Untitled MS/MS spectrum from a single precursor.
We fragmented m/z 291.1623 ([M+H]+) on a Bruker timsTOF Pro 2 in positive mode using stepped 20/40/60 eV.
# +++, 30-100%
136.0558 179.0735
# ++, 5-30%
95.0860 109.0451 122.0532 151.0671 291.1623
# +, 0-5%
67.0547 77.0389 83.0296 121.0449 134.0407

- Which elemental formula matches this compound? C15H19FN4O
- SMILES: Cc1cc(-c2nnn(CC3(O)CCCCC3)n2)ccc1F
